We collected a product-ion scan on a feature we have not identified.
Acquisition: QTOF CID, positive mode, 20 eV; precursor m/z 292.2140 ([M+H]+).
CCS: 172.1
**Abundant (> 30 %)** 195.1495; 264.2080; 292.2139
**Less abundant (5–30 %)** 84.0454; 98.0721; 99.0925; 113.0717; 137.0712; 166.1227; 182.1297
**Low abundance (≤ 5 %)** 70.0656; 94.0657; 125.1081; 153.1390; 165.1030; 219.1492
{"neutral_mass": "291.2059", "precursor_ion": "C15H26N5O+", "fragments": "195.1495 C11H19N2O+, 113.0717 C5H9N2O+, 99.0925 C5H11N2+", "diagnostic_ions": "70.0656 = pyrrolinium (proline/pyrrolidine immonium)", "formula": "C15H25N5O", "rdbe": "6", "groups": "lactam; secondary amine", "smiles": "CCn1nncc1CNC1CC(=O)N(C2CCCCC2)C1", "name": "1-cyclohexyl-4-{[(1-ethyl-1H-1,2,3-triazol-5-yl)methyl]amino}pyrrolidin-2-one"}
